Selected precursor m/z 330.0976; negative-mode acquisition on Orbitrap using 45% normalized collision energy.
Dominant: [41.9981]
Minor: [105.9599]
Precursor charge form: [M-H]-. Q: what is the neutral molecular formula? C15H19F2NO3S. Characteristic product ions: 41.9981 = cyanate. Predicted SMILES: CC(c1ccccc1)S(=O)(=O)NC(=O)C1CCC(F)(F)CC1.
